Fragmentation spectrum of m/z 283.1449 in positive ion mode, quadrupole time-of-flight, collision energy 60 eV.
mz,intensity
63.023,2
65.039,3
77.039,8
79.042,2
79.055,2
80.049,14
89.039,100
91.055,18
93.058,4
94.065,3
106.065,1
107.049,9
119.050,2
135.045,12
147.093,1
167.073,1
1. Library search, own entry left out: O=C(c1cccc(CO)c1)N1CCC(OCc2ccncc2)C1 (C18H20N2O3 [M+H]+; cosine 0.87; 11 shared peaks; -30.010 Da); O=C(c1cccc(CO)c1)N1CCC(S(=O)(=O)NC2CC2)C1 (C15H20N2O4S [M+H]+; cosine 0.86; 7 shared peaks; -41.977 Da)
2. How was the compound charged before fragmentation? [M+H]+
3. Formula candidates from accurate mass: C10H18N8S (+0.4 ppm), C17H18N2O2 (+2.8 ppm), C16H23ClO2 (-3.7 ppm), C14H22ClF3 (+5.0 ppm), C9H22N4O4S (+5.1 ppm); 22 CHNOPSFCl formulas within 10 ppm
4. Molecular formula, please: C17H18N2O2
5. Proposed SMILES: C1(c2ccncc2)CCCN1C(=O)c1cccc(CO)c1
